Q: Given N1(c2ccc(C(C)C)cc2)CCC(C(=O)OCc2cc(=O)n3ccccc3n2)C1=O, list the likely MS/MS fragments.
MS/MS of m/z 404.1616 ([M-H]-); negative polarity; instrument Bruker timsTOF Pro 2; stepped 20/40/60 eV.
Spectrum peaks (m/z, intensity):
175.051:100[C9H7N2O2-] 404.161:65[C23H22N3O4-] 360.172:42[C22H22N3O2-] 131.061:26[C8H7N2-] 147.056:10[C8H7N2O-] 157.041:8[C9H5N2O-] 93.045:5
